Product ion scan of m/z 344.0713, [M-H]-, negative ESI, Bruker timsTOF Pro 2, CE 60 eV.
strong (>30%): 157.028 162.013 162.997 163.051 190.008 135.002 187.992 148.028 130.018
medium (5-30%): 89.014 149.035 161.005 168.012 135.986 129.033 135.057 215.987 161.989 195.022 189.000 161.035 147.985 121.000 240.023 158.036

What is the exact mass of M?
345.0783
Deduce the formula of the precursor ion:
C16H14N3O4S-
Assign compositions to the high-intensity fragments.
190.008 C8H4N3OS-; 162.997 C7H3N2OS-; 162.013 C7H4N3S-
Looking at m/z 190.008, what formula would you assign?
C8H4N3OS-
Anyone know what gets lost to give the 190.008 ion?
C8H10O3
Provide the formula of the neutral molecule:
C16H15N3O4S
How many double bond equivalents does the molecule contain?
11
Substructure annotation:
ester, amide, methoxy, furan, thiazole
Which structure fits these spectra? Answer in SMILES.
CCc1occc1C(=O)Nc1nc(-c2c[nH]c(C(=O)OC)c2)cs1
